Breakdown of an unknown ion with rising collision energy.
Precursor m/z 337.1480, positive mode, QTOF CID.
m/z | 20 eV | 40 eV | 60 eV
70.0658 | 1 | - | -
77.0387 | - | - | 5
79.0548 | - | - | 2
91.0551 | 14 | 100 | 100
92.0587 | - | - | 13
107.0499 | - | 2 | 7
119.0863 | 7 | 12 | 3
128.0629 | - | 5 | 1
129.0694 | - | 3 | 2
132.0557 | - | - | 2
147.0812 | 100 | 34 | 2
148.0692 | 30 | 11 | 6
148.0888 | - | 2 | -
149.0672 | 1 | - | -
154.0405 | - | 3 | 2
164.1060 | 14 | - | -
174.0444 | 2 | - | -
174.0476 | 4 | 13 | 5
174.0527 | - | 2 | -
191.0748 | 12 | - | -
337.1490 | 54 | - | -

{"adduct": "[M+H]+", "fragments": "191.0748 C6H9F2N4O+, 174.0476 C6H6F2N3O+, 164.1060 C10H14NO+, 148.0692 C5H8F2N3+", "formula": "C16H18F2N4O2", "smiles": "c12ccccc1OCC2C(C)NC(=O)Nc1ccn(CC(F)F)n1"}
